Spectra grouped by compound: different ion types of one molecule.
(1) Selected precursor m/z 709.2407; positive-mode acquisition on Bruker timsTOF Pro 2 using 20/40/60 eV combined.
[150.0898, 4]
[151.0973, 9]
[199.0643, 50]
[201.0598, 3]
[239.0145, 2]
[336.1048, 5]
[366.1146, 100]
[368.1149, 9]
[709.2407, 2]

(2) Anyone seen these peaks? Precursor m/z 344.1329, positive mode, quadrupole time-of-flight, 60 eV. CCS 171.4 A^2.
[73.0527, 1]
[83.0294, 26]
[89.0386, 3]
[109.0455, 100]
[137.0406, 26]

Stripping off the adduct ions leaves 343.1257 from 709.2407 as [2M+Na]+, 343.1256 from 344.1329 as [M+H]+.
Question: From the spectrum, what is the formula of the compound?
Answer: C16H22FNO4S
Question: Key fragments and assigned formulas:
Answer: from the [2M+Na]+ precursor, 366.1146 C16H22FNNaO4S+; 150.0898 C7H13NNaO+
Question: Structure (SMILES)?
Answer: CC(C(=O)NC(C)(C)C)S(=O)Cc1cc(F)cc2c1OCOC2
